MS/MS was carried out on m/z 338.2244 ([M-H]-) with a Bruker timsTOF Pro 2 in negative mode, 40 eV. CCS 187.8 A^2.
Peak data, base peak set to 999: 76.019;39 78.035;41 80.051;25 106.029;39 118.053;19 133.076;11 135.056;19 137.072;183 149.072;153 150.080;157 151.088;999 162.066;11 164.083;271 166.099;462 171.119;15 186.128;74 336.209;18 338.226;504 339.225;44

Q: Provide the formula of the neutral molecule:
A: C21H29N3O
Q: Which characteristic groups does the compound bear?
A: amide; secondary amine; benzene ring
Q: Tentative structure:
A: CN(C)C(=O)c1ccc(CNC2CC(C)(C)CCc3ccccc32)[nH]1
